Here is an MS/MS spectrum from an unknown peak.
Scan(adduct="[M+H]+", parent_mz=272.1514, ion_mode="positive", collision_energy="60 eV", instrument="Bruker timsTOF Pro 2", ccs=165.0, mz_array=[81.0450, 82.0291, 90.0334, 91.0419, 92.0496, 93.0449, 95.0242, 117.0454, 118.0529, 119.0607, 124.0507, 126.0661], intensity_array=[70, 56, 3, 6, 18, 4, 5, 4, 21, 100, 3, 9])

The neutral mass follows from [M+H]+ as 272.1514 - 1.0073 = 271.1441 Da.
My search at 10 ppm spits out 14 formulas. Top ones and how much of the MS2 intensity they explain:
C11H18FN5O2 -1.2 ppm, 99%
C14H17N5O +3.0 ppm, 100%
C12H22N3O2P -3.1 ppm, 99%
C11H21N5OS -9.4 ppm, 99%
C14H17N5O explains the most fragment signal, so it is taken as the formula (+3.0 ppm, 9 rings plus double bonds).
Peak-by-peak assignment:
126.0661 C5H8N3O+, loss of C9H10N2
119.0607 C7H7N2+, loss of C7H11N3O
118.0529 C7H6N2+, loss of C7H12N3O
117.0454 C7H5N2+, loss of C7H13N3O
95.0242 C4H3N2O+, loss of C10H15N3
93.0449 C5H5N2+, loss of C9H13N3O
81.0450 C4H5N2+, loss of C10H13N3O
The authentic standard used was 6-ethoxy-N-methyl-N-{[1-(prop-2-yn-1-yl)-1H-pyrazol-4-yl]methyl}pyrimidin-4-amine, C14H17N5O, SMILES n1(CC#C)cc(CN(C)c2cc(OCC)ncn2)cn1.
